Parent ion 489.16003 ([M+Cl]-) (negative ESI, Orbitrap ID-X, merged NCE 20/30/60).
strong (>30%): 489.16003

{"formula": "C24H32ClFO5"}
